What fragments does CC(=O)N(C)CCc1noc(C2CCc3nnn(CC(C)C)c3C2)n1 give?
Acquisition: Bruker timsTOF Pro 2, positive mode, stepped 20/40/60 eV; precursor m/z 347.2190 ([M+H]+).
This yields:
(83.0614,17) (C4H7N2+)
(94.0658,20)
(100.0847,29)
(150.1286,56)
(221.1406,19)
(277.2031,14)
(305.2093,16) (C15H25N6O+)
(347.2199,100) (C17H27N6O2+)
